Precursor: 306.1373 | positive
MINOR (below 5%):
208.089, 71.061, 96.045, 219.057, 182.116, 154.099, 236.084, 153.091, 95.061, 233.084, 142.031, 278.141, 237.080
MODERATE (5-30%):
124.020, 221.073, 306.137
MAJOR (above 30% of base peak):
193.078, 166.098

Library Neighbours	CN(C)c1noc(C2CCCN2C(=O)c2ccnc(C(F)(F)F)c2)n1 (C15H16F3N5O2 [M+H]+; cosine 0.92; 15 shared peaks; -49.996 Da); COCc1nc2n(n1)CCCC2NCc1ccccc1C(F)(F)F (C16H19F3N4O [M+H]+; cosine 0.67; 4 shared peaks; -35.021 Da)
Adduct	[M+H]+
Formula	C14H16FN5O2
Fragments	193.078 C10H10FN2O+, 124.020 C6H3FNO+
Smiles	CN(C)c1noc(C2CCCN2C(=O)c2ccncc2F)n1
Instrument	Bruker timsTOF Pro 2
Collision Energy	20 eV
Ccs	169.1
